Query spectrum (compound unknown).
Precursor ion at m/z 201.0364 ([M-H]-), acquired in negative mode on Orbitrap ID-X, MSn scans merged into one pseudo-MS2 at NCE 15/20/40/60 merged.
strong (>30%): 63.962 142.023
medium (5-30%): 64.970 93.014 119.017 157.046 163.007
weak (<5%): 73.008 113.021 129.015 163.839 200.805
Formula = C9H8F2O3
Name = 2-(3,5-difluorophenyl)-2-methoxyacetic acid
Smiles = COC(C(=O)O)c1cc(F)cc(F)c1
